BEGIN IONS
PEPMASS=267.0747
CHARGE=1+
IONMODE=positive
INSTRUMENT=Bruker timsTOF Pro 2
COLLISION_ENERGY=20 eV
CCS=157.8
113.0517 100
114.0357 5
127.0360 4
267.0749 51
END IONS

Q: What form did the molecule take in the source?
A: [M+H]+
Q: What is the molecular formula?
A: C13H9F3N2O
Q: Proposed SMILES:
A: c1(F)ccc(F)cc1CC(=O)Nc1ccncc1F
